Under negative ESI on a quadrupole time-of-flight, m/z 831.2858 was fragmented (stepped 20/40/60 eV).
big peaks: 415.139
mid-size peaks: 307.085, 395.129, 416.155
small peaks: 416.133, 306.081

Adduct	[2M-H]-
Neutral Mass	416.1460
Formula	C21H19F3N4O2
Fragments	415.139 C21H18F3N4O2-
